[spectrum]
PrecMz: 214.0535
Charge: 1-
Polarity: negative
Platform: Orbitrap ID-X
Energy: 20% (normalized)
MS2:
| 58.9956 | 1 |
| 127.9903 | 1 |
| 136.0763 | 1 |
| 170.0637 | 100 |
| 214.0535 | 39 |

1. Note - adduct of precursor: [M-H]-
2. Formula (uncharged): C9H13NO3S
3. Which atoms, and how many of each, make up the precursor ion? C9H12NO3S-
4. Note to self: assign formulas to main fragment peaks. 170.0637 C8H12NOS-
5. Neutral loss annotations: CO2 (carbon dioxide) to 170.0637
6. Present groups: carboxylic acid; lactam; thioether
7. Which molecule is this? (8S)-10-OXO-6-THIA-9-AZASPIRO[4.5]DECANE-8-CARBOXYLIC ACID
8. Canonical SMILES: O=C(O)C1CSC2(CCCC2)C(=O)N1
